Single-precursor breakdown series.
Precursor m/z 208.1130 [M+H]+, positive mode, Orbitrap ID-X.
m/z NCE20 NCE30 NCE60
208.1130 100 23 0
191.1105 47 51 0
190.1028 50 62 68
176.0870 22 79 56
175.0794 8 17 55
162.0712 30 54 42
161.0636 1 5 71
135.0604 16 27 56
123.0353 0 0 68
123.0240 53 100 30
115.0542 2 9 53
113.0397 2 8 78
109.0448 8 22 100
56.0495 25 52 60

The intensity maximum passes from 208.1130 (C12H15FNO+) at low energy to 109.0448 (C7H6F+) at high energy.
- Determine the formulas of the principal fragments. 191.1105 C12H14FN+, 190.1028 C12H13FN+, 176.0870 C11H11FN+, 175.0794 C11H10FN+, 162.0712 C10H9FN+, 161.0636 C10H8FN+, 135.0604 C9H8F+, 115.0542 C9H7+
- Predicted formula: C12H14FNO
- Canonical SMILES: CCC(=NO)C(C)=Cc1ccc(F)cc1
